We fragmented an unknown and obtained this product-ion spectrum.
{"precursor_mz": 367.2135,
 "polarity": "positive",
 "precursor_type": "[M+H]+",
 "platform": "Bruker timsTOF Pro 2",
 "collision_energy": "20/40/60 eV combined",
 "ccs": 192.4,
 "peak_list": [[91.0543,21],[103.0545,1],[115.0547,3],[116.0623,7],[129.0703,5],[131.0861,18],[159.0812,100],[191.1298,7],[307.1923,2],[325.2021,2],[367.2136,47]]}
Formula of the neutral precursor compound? C21H26N4O2. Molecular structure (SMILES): CC(=O)Nc1c[nH]nc1C1CCCN(C(=O)c2ccc3c(c2)CCCC3)C1.
